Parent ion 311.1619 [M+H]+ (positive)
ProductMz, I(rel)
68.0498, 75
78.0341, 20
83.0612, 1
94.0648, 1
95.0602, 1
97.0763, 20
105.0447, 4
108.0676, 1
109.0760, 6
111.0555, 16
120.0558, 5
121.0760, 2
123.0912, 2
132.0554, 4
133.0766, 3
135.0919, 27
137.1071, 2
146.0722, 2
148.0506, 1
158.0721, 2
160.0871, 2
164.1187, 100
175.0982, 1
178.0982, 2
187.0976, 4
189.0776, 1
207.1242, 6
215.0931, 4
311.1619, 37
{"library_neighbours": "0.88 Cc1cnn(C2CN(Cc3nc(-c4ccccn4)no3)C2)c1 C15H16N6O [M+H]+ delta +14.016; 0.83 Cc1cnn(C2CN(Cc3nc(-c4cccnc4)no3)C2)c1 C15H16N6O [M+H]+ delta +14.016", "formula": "C16H18N6O", "precursor_ion": "C16H19N6O+", "fragments": "164.1187 C9H14N3+; 135.0919 C8H11N2+; 120.0558 C6H6N3+; 109.0760 C6H9N2+; 105.0447 C6H5N2+; 97.0763 C5H9N2+; 78.0341 C5H4N+; 68.0498 C4H6N+", "smiles": "Cc1cc(C)n(C2CN(Cc3nc(-c4ccccn4)no3)C2)n1", "name": "2-(5-{[3-(3,5-dimethyl-1H-pyrazol-1-yl)azetidin-1-yl]methyl}-1,2,4-oxadiazol-3-yl)pyridine", "instrument": "Bruker timsTOF Pro 2", "collision_energy": "20/40/60 eV combined", "ccs": "168.4"}
